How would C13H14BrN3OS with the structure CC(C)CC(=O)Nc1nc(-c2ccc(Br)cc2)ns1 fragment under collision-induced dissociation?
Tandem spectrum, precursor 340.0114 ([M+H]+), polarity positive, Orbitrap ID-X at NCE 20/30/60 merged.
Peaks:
large (above 30% of base peak) | 213.932, 255.954 [C8H7BrN3S+]
medium (5-30%) | 57.070 [C4H9+], 75.001, 135.014, 180.952, 181.960, 340.012 [C13H15BrN3OS+]
small (below 5%) | 43.029
